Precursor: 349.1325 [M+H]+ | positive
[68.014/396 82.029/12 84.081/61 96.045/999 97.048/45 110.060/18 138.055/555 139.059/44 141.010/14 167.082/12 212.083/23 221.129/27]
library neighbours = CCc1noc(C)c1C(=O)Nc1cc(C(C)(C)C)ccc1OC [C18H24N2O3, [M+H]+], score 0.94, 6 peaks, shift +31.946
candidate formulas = C11H20F4N4O2S (+2.6 ppm), C18H21ClN2O3 (+3.3 ppm), C10H25ClN4O5S (+5.2 ppm), C13H27ClF2N2S2 (-5.7 ppm); 90 CHNOPSFCl formulas within 10 ppm
formula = C18H21ClN2O3
fragments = 138.055 C7H8NO2+, 96.045 C5H6NO+, 84.081 C5H10N+, 68.014 C3H2NO+
groups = amide; benzene ring; piperidine; aryl chloride
smiles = c1(C(=O)N2CCC(Oc3ccccc3Cl)CC2)c(CC)noc1C
instrument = Bruker timsTOF Pro 2
collision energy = 40 eV
ccs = 182.1
